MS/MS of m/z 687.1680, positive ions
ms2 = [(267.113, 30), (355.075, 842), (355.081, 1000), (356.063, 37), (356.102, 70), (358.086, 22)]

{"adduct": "[2M+Na]+", "neutral_mass": "332.0885", "formula": "C16H11F3N4O", "instrument": "Bruker timsTOF Pro 2", "collision_energy": "40 eV", "ccs": "281.9"}
